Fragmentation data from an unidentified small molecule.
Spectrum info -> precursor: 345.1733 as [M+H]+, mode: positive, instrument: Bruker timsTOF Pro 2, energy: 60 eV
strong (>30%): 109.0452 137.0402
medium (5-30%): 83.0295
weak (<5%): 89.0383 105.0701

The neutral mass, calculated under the [M+H]+ assumption, is 345.1733 - 1.0073 = 344.1660 Da.
Accurate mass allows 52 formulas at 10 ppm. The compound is C18H21FN4O2 (+3.4 ppm, 10 rings plus double bonds).
Breaking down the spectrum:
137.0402 C8H6FO+, loss of C10H16N4O
109.0452 C7H6F+, loss of C11H16N4O2; fluorobenzyl
Final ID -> o1nc(CN2CCN(C(=O)c3cc(F)ccc3C)CC2)nc1C1CC1 | C18H21FN4O2
